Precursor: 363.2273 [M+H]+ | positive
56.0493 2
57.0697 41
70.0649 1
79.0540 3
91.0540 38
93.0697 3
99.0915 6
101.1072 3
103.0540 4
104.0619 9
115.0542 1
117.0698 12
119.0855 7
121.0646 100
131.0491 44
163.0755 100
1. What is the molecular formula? C20H30N2O4
2. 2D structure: COC(=O)Cc1ccc(CN2CCN(C(=O)OC(C)(C)C)C(C)C2)cc1
3. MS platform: Orbitrap ID-X
4. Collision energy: NCE 60
